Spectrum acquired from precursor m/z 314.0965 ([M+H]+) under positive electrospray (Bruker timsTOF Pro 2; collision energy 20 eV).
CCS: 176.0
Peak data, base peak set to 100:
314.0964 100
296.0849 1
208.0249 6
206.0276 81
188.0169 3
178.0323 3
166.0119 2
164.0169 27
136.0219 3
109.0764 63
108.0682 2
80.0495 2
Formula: C16H15N3O2S. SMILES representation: O=C(CC1Sc2ccccc2NC1=O)NCc1ccncc1. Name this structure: 2-(3-oxo-3,4-dihydro-2H-1,4-benzothiazin-2-yl)-N-[(pyridin-4-yl)methyl]acetamide.
